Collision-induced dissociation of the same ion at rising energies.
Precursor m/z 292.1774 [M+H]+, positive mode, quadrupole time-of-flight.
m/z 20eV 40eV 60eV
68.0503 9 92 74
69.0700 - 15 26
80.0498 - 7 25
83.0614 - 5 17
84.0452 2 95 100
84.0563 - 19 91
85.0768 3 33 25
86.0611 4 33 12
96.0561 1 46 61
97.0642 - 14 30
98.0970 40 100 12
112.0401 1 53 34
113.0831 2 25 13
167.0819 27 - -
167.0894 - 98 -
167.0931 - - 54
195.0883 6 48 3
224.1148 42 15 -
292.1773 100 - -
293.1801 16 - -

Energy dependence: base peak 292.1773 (C14H22N5O2+) at low CE -> 84.0452 (C4H6NO+) at high CE.
Question: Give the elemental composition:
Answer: C14H21N5O2
Question: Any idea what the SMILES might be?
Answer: Cn1nncc1CNC(=O)C1CC(=O)N(C2CCCC2)C1
